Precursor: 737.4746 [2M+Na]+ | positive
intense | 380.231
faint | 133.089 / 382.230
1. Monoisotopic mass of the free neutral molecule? 357.2416
2. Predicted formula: C21H31N3O2
3. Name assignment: 2,2-dimethyl-1-[4-(4-phenylpiperazine-1-carbonyl)piperidin-1-yl]propan-1-one
4. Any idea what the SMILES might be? CC(C)(C)C(=O)N1CCC(C(=O)N2CCN(c3ccccc3)CC2)CC1
5. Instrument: Bruker timsTOF Pro 2
6. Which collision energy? 20/40/60 eV combined
7. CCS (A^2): 280.6
